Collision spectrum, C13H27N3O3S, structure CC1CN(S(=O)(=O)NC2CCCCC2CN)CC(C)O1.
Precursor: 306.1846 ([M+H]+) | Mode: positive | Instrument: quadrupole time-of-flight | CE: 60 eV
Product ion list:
77.0392[6] [C6H5+]  91.0551[8] [C7H7+]  93.0706[12] [C7H9+]  95.0864[51] [C7H11+]  98.0973[100] [C6H12N+]  109.0075[19]  110.0969[7] [C7H12N+]  116.1077[32] [C6H14NO+]
CCS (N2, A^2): 174.5
